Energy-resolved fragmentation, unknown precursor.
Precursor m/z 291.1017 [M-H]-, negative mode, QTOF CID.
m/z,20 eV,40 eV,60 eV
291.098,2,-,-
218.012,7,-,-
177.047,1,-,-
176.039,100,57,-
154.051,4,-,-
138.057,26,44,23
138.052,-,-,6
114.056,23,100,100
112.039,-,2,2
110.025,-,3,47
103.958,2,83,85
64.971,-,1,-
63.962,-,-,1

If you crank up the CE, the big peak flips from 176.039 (C6H10NO3S-) to 114.056 (C5H8NO2-).
Question: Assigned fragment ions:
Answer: 176.039 C6H10NO3S-; 138.057 C7H8NO2-; 114.056 C5H8NO2-; 110.025 C5H4NO2-; 103.958 C2O3S-
Question: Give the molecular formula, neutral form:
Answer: C11H20N2O5S
Question: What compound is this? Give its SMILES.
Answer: O=S(=O)(CC(=O)N1CCCC1C(=O)O)N(CC)CC
